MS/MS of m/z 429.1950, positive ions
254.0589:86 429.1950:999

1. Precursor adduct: [M+H]+
2. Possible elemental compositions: C20H30FN2O5P (+0.2 ppm), C18H33FO8S (-0.7 ppm), C22H28N4O3S (-1.1 ppm), C16H27F3N4O6 (-1.3 ppm), C15H30F5N2O4P (+3.2 ppm); 75 CHNOPSFCl formulas within 5 ppm
3. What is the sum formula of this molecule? C22H28N4O3S
4. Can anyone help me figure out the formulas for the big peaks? 254.0589 C10H12N3O3S+
5. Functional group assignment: sulfonamide, benzene ring, piperidine
6. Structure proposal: Cc1nnc(-c2c(S(=O)(=O)N3CCC(Cc4ccccc4)CC3)c(C)n(C)c2C)o1
7. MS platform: Orbitrap ID-X
8. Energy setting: 20% (normalized)
